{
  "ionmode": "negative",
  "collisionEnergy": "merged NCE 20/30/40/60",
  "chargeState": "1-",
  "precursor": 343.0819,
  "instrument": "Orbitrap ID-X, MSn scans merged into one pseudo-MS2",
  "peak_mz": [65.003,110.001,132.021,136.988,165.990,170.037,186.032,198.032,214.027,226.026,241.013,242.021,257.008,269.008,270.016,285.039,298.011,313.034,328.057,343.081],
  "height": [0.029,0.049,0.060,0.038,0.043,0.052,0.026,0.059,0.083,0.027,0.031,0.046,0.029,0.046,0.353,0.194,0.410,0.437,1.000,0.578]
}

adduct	[M-H]-
neutral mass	344.0896
formula	C18H16O7
precursor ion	C18H15O7-
np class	Shikimates and Phenylpropanoids > Flavonoids > Flavones
smiles	COc1ccc(-c2cc(=O)c3c(O)c(OC)c(OC)cc3o2)cc1O
name	Eupatorin
